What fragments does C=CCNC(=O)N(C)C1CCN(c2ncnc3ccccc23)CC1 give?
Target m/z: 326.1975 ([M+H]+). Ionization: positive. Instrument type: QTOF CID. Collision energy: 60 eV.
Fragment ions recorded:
- above 30% of base peak: 158.072 [C9H8N3+] 131.061 [C8H7N2+]
- 5-30%: 129.045 [C8H5N2+] 157.064 120.081 146.072 [C8H8N3+]
Collision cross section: 178.2
